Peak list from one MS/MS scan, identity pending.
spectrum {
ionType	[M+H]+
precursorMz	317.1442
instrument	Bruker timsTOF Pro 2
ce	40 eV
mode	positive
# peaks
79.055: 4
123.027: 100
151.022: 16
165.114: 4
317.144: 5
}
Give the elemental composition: C16H20N4OS. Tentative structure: CC(C)c1nnc2n1CCN(C(=O)c1sccc1C1CC1)C2.
